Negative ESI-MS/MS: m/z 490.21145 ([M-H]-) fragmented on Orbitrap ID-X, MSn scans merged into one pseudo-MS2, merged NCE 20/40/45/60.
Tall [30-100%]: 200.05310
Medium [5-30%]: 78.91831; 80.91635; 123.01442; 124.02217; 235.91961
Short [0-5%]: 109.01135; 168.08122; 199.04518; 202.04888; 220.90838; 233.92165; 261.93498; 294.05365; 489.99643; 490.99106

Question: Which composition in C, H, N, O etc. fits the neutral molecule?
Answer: C23H33N5O5S
Question: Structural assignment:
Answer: CC(CCNC(=O)c1nnc(-c2ccc(S(=O)(=O)N3CCOCC3)cc2)o1)N1CCCCCC1
Question: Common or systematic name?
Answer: N-[3-(AZEPAN-1-YL)BUTYL]-5-[4-(MORPHOLINE-4-SULFONYL)PHENYL]-1,3,4-OXADIAZOLE-2-CARBOXAMIDE
